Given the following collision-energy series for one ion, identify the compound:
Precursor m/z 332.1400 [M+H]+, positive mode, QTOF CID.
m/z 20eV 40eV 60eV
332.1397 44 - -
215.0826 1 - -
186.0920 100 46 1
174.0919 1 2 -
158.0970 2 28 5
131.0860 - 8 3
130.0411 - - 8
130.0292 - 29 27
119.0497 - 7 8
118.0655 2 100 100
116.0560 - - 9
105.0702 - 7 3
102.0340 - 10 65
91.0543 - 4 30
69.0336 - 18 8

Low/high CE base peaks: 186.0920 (C12H12NO+) / 118.0655 (C8H8N+).
Main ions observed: 186.0920 C12H12NO+; 158.0970 C11H12N+; 130.0292 C8H4NO+; 118.0655 C8H8N+; 102.0340 C7H4N+; 91.0543 C7H7+. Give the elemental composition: C20H17N3O2. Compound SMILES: Cc1ccc(-c2nc(CCNC(=O)c3cccc(C#N)c3)co2)cc1.
